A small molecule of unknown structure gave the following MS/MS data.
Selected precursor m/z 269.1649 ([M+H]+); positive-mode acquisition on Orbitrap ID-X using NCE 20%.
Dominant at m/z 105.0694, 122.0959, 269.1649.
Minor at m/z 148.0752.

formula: C17H20N2O
smiles: O=C(NCCc1ccccc1)NCCc1ccccc1
name: 1,3-Diphenethylurea
